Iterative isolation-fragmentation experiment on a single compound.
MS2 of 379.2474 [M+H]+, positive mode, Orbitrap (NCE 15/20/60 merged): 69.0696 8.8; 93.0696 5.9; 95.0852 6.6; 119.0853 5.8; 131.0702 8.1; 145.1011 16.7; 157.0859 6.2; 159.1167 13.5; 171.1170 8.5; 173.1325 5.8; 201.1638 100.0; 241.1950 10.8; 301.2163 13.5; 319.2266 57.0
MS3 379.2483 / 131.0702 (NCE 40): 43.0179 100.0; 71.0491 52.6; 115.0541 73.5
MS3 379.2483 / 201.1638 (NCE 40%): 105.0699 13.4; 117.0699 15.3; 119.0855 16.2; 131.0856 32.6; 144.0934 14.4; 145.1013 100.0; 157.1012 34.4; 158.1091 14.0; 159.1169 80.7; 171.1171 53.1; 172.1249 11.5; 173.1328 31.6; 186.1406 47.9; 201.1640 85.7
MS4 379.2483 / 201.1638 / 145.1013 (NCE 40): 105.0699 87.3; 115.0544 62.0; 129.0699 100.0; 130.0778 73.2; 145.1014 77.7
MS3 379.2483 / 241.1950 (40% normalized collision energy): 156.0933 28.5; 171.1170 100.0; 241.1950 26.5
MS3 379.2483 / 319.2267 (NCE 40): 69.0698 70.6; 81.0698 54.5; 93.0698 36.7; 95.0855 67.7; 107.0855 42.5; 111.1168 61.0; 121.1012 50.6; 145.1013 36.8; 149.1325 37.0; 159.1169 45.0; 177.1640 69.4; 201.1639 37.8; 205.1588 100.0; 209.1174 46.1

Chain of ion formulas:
C22H35O5+, minus C16H24O2 gives C6H11O3+
C22H35O5+, minus C7H14O5 gives C15H21+, minus C4H8 gives C11H13+
C22H35O5+, minus C4H10O5 gives C18H25+
C22H35O5+, minus C2H4O2 gives C20H31O3+
FORMULA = C22H34O5
CLASS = Diterpenoids
NP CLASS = Terpenoids; Diterpenoids
NAME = 17-Acetoxygrindelic acid
SMILES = CC12CCCC(C)(C)C1CC=C(COC(C)=O)C21CCC(C)(CC(=O)O)O1
REPORTED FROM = Grindelia hirsutula, Grindelia camporum, Grindelia stricta and others
